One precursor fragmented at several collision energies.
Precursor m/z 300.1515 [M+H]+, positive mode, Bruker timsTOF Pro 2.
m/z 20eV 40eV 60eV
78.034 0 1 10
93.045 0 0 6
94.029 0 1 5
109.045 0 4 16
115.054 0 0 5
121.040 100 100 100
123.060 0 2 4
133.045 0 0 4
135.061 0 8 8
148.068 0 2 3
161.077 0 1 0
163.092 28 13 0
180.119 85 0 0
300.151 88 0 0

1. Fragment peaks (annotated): 180.119 C11H15FN+; 163.092 C11H12F+; 121.040 C6H5N2O+; 109.045 C7H6F+; 78.034 C5H4N+
2. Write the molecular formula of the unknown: C17H18FN3O
3. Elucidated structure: CC1CC(c2cccc(F)c2)N(C(=O)Nc2cccnc2)C1
